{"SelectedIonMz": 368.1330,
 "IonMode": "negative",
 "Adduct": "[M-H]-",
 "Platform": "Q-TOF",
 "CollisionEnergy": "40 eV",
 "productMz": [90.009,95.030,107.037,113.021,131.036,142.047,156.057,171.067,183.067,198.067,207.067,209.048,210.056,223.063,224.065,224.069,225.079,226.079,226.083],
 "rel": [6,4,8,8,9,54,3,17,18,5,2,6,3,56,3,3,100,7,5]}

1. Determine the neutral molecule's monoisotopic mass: 369.1401
2. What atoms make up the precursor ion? C19H16F2N5O-
3. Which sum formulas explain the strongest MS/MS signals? 225.079 C12H9N4O-; 223.063 C12H7N4O-; 142.047 C7H6F2N-
4. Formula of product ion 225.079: C12H9N4O-
5. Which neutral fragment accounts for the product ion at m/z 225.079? C7H7F2N
6. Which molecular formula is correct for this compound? C19H17F2N5O
7. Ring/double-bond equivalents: 13
8. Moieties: amide; nitrile; benzene ring; pyrazole; pyrimidine; aryl fluoride
9. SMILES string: Cc1nc2c(C#N)cnn2c(C)c1CCC(=O)N(C)c1cc(F)ccc1F
